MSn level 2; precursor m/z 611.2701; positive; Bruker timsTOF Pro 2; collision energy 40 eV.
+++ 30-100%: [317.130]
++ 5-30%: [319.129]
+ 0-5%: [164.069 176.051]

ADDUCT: [2M+Na]+
NEUTRAL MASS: 294.1402
FORMULA: C15H22N2O2S
PRECURSOR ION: C30H44N4NaO4S2+
RDBE: 6
SMILES: CC(NC(=O)N1CCCC1c1cccs1)C1CCCO1
NAME: N-[1-(oxolan-2-yl)ethyl]-2-(thiophen-2-yl)pyrrolidine-1-carboxamide
